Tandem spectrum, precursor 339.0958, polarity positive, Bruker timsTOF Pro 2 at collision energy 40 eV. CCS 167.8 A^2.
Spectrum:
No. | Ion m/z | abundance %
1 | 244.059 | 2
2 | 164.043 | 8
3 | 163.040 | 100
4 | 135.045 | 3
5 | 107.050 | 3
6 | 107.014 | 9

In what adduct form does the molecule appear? [M+H]+
Formulas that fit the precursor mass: C11H16F6N2OS (-0.7 ppm), C16H13F3N2O3 (+2.1 ppm), C15H24Cl2O2S (+3.3 ppm), C13H17ClF6O (+3.9 ppm), C9H19FO12 (+7.3 ppm); 99 CHNOPSFCl formulas within 10 ppm
Determine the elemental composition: C16H13F3N2O3
Assign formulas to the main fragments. 163.040 C9H7O3+
Any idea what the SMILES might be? O=C(c1cccc2c1OCCO2)N(CC(F)(F)F)c1ccccn1
What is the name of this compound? N-(pyridin-2-yl)-N-(2,2,2-trifluoroethyl)-2,3-dihydro-1,4-benzodioxine-5-carboxamide
